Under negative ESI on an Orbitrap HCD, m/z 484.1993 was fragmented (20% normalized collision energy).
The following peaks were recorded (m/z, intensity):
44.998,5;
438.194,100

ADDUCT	[M+HCOO]-
NEUTRAL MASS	439.2008
CANDIDATE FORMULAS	C26H25N5O2 (+0.6 ppm), C19H31F2NO8 (-1.5 ppm), C16H31F2N7OS2 (+2.6 ppm), C15H33ClF3N5O2S (+3.5 ppm); 63 CHNOPSFCl formulas within 5 ppm
FORMULA	C26H25N5O2
FRAGMENTS	438.194 C26H24N5O2-
NEUTRAL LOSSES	CH2O2 (formic acid from the adduct) to 438.194
SMILES	O=C(NCCc1c[nH]c2ccccc12)C1CCN(c2ncnc3c2oc2ccccc23)CC1
